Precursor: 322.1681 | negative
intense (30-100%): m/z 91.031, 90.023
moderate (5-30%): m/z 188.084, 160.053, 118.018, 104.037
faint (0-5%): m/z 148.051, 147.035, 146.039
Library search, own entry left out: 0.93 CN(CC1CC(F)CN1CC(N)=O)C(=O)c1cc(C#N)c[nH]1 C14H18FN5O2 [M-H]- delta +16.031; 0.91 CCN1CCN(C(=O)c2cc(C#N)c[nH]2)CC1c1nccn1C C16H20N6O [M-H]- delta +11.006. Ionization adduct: [M-H]-. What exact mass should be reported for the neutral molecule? 323.1746. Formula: C18H21N5O. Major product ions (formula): 188.084 C10H10N3O-; 160.053 C8H6N3O-; 148.051 C7H6N3O-; 146.039 C7H4N3O-; 104.037 C6H4N2-; 91.031 C5H3N2-; 90.023 C5H2N2-. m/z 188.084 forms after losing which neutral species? C8H10N2. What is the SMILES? CN(CC1CCN(C)C1c1cccnc1)C(=O)c1cc(C#N)c[nH]1. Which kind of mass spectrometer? Bruker timsTOF Pro 2. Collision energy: 60 eV. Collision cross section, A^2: 178.2.
